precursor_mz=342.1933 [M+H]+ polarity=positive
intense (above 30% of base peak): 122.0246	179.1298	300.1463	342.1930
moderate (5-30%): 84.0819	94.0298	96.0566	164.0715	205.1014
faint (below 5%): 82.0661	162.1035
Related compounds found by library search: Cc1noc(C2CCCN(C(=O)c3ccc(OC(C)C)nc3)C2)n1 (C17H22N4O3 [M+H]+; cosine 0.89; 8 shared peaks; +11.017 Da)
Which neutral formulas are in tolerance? C15H32FNO2S2 (+0.5 ppm), C18H23N5O2 (+2.5 ppm), C18H31NOS2 (+3.9 ppm), C15H27ClF3N3 (+4.3 ppm), C15H27N5O2S (-7.4 ppm); 32 CHNOPSFCl formulas within 10 ppm
Which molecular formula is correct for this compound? C18H23N5O2
Substructure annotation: amide, pyridine, piperidine
Structural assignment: CC(C)Oc1ccc(C(=O)N2CCC(Nc3cccnn3)CC2)cn1
Q: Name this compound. N-{1-[6-(propan-2-yloxy)pyridine-3-carbonyl]piperidin-4-yl}pyridazin-3-amine
MS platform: Bruker timsTOF Pro 2
CE: 20/40/60 eV combined
Collision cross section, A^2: 187.9
